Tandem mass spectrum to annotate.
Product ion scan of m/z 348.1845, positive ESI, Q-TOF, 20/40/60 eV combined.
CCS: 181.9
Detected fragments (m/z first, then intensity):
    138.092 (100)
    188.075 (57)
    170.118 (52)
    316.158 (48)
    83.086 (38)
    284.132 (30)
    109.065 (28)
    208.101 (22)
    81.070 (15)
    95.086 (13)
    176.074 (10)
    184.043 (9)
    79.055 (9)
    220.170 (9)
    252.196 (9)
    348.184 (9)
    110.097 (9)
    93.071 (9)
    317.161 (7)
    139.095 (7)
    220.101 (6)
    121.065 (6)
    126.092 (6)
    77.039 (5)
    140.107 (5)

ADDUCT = [M+H]+
NEUTRAL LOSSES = CH4O (methanol) to 316.158
FORMULA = C16H29NO5S
SMILES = COC(=O)C1CC12CCN(S(=O)(=O)CC(CC(C)C)OC)CC2
